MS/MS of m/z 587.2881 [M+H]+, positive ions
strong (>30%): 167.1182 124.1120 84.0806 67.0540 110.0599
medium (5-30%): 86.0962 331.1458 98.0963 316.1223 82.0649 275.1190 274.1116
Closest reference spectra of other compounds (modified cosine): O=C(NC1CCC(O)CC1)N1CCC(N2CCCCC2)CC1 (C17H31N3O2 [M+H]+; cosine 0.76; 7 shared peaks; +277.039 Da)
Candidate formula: C33H38N4O6
Annotated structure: c12ccc(OC(=O)N3CCC(N4CCCCC4)CC3)cc1c(CC)c1c(n2)-c2cc3c(c(=O)n2C1)COC(=O)C3(O)CC
Q: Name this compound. irinotecan
Instrument: Orbitrap ID-X
Which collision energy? NCE 60%
